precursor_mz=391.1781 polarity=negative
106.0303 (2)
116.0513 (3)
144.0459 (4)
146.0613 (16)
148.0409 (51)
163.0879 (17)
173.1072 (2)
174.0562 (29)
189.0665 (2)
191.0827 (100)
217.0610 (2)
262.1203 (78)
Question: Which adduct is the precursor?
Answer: [M-H]-
Question: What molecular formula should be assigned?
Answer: C22H24N4O3
Question: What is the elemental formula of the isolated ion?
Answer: C22H23N4O3-
Question: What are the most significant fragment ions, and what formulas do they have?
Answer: 262.1203 C13H16N3O3-; 191.0827 C10H11N2O2-; 174.0562 C10H8NO2-; 163.0879 C9H11N2O-; 148.0409 C8H6NO2-
Question: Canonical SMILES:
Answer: CCN(Cc1ccc2[nH]ccc2c1)C(=O)NC(C)c1ccc2c(c1)NC(=O)CO2
Question: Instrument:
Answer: Bruker timsTOF Pro 2
Question: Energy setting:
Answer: 40 eV
Question: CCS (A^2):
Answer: 189.5
